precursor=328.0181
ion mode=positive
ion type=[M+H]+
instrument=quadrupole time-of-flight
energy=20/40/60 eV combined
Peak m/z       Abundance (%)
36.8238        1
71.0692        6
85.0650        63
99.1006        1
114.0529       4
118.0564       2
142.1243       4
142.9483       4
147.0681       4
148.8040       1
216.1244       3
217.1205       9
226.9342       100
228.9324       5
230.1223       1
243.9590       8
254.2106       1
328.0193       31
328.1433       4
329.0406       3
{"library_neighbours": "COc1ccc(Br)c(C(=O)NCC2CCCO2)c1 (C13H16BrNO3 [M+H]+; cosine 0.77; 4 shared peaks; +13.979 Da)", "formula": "C13H14BrNO4", "fragments": "243.9590 C8H7BrNO3+; 226.9342 C8H4BrO3+; 147.0681 C9H9NO+; 114.0529 C5H8NO2+; 85.0650 C5H9O+", "smiles": "COC1CC(NC(=O)c2cc(Br)cc(C(=O)O)c2)C1", "name": "3-bromo-5-{[(1r,3r)-3-methoxycyclobutyl]carbamoyl}benzoic acid"}
